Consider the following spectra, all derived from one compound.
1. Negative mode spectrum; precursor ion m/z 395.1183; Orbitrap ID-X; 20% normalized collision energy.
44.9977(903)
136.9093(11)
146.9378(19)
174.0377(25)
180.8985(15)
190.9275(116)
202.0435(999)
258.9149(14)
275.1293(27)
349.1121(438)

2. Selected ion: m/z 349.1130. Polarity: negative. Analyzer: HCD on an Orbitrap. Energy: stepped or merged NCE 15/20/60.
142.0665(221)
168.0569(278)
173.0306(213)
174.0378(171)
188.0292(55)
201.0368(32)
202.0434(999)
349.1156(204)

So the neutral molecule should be 350.1201 from 395.1183 as [M+HCOO]-; 350.1203 from 349.1130 as [M-H]-.
Question: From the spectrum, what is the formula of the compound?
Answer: C19H18N4OS
Question: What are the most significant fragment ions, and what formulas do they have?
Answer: from the [M-H]- precursor, 188.0292 C9H6N3S-, 174.0378 C10H8NS-, 142.0665 C10H8N-
Question: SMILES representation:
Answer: Cc1ccc(CNC(=O)CSc2ccc(-c3ccncc3)nn2)cc1
